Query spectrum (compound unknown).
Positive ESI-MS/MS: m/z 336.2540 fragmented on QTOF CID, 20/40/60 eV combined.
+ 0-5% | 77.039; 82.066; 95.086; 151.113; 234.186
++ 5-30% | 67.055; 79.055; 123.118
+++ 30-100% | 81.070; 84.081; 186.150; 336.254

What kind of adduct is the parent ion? [M+H]+
Elemental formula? C20H33NO3
Structure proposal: O=C(C1CCC2(CCC2)CC1)N1CCC(OCC2CCOC2)CC1
